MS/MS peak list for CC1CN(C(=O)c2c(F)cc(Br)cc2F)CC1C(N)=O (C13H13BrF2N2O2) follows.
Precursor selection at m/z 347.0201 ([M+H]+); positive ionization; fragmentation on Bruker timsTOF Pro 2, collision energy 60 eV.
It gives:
Ion m/z,I,Ion
112.013,171,C6H2F2+
140.008,365,C7H2F2O+
190.931,351,C6H2BrF2+
218.926,999,C7H2BrF2O+
220.933,22,
